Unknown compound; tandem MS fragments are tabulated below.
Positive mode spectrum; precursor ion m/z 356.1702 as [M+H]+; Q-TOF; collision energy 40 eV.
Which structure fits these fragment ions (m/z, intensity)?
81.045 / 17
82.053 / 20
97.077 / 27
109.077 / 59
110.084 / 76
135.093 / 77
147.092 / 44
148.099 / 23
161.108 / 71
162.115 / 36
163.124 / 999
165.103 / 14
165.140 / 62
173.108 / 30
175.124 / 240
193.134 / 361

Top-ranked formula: C16H20F3N5O
In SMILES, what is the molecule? CCn1ccnc1C(Nc1nccc(C(F)(F)F)n1)C1CCOCC1
